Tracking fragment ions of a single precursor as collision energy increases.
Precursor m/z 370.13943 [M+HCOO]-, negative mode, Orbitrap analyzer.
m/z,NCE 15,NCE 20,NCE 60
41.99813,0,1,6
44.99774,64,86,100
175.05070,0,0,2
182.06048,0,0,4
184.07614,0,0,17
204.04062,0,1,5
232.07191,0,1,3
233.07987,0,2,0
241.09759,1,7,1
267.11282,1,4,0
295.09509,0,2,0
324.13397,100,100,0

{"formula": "C18H19N3O3", "class": "Pyridines and derivatives / Pyridinecarboxylic acids and derivatives", "smiles": "c1(C(=O)NC)cc(C(=O)NC2CC2)cn(Cc2ccccc2)c1=O"}
